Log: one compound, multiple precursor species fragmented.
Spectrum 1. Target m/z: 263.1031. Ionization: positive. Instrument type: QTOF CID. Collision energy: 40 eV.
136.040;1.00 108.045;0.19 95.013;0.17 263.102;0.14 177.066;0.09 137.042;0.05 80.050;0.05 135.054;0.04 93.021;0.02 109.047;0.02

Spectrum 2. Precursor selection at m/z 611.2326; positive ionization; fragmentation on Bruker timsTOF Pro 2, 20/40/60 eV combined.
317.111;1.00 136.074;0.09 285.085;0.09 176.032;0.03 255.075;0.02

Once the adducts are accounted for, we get 294.1220 from 263.1031 as [M+H-CH3OH]+, 294.1217 from 611.2326 as [2M+Na]+.
{"formula": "C14H18N2O5", "fragments": "from the [2M+Na]+ precursor, 317.111 C14H18N2NaO5+; 285.085 C13H14N2NaO4+; 136.074 C6H11NNaO+", "smiles": "COCC1(C(=O)O)CCCN1C(=O)c1ccc(OC)nc1"}
